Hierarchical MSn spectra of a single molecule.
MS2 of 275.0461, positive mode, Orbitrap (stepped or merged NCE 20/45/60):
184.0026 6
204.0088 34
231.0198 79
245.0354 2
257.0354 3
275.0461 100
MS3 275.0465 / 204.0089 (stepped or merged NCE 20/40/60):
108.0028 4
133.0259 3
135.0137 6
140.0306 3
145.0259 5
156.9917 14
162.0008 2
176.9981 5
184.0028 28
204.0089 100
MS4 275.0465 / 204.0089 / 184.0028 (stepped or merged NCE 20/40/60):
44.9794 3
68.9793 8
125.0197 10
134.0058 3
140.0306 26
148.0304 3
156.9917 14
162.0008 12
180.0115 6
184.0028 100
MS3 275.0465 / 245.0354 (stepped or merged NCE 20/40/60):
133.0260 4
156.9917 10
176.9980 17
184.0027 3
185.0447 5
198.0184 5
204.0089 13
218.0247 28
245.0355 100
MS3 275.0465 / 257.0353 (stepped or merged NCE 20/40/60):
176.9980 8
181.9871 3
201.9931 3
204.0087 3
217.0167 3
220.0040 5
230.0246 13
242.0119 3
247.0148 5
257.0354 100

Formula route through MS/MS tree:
C11H10F3N2OS+, minus C3H5NO gives C8H5F3NS+, minus FH gives C8H4F2NS+
C11H10F3N2OS+, minus CH2O gives C10H8F3N2S+
C11H10F3N2OS+, minus H2O gives C11H8F3N2S+
1. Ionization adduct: [M+H]+
2. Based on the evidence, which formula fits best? C11H9F3N2OS
3. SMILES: OC1CN(c2nc3cc(C(F)(F)F)ccc3s2)C1
